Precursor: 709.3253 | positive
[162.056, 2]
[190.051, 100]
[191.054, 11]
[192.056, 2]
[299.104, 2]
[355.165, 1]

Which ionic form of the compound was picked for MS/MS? [2M+H]+. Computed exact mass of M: 354.1580. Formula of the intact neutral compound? C20H22N2O4. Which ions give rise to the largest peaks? 190.051 C10H8NO3+. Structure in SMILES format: CC(C)(C)c1ccc(O)c(NC(=O)c2cccc(N3CCOC3=O)c2)c1. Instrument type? Bruker timsTOF Pro 2. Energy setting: 60 eV. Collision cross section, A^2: 259.9.
